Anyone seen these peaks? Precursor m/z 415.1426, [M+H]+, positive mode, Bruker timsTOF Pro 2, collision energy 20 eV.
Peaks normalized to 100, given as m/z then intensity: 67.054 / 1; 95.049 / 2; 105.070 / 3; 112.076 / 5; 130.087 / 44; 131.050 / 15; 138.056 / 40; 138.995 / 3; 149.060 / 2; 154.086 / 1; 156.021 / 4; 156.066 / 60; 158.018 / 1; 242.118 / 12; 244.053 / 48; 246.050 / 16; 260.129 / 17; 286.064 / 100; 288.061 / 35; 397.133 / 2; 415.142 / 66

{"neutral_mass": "414.1346", "precursor_ion": "C22H24ClN2O4+", "fragments": "286.064 C16H13ClNO2+, 244.053 C14H11ClNO+, 156.066 C7H10NO3+, 138.056 C7H8NO2+, 130.087 C6H12NO2+", "formula": "C22H23ClN2O4", "rdbe": "12", "groups": "carboxylic acid; amide; benzene ring; aryl chloride", "smiles": "O=C(CC(NC(=O)c1ccccc1Cl)c1ccccc1)NC1CCC(C(=O)O)C1", "name": "rac-(1R,3S)-3-{3-[(2-chlorophenyl)formamido]-3-phenylpropanamido}cyclopentane-1-carboxylic acid"}
